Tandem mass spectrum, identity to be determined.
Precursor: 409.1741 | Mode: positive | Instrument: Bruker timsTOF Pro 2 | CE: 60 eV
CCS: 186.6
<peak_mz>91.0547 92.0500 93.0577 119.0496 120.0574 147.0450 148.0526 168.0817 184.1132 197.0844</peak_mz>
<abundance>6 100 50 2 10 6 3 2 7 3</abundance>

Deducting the [M+H]+ adduct from the precursor gives 409.1741 - 1.0073 = 408.1668 Da.
145 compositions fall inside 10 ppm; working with C21H23F3N2O3 (+1.8 ppm; RDBE 10).
Proposed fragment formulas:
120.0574 C8H8O+, loss of C13H16F3N2O2
93.0577 C6H7N+, loss of C15H17F3NO3
92.0500 C6H6N+, loss of C15H18F3NO3
91.0547 C7H7+, loss of C14H17F3N2O3
Fragments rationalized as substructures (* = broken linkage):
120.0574 *Oc1c(C)cc(*)cc1C
93.0577 *Cc1cccnc1
92.0500 *Cc1cccnc1
Match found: C21H23F3N2O3 / Cc1cc(C(=O)N2CCCC2C(O)C(F)(F)F)cc(C)c1OCc1cccnc1
